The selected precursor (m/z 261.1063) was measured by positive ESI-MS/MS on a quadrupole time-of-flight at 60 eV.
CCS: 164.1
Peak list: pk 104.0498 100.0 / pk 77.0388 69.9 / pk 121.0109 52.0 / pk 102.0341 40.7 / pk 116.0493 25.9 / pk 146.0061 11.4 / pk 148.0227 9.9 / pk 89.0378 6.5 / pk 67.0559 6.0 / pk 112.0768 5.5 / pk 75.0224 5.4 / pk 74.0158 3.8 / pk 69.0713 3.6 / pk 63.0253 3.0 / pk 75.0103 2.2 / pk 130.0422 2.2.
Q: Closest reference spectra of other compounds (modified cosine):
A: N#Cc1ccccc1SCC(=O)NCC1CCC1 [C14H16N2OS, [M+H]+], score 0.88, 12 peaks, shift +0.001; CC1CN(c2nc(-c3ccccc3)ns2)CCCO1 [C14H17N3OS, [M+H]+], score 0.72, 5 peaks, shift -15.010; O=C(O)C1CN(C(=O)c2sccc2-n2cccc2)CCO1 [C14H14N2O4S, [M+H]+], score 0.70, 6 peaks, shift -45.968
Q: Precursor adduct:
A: [M+H]+
Q: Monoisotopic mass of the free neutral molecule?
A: 260.0983
Q: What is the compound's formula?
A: C14H16N2OS
Q: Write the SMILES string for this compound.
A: C1(CNC(=O)CSc2cccc(C#N)c2)CCC1
